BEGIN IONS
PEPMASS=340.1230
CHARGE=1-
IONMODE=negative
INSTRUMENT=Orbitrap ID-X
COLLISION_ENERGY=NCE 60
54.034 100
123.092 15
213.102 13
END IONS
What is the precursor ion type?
[M+Cl]-
Mass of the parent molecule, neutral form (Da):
305.1540
Neutral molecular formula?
C16H20FN3O2
Top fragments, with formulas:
123.092 C7H11N2-
Structure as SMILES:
CC(C)c1cc(C(=O)NC(CO)c2ccc(F)cc2)n(C)n1
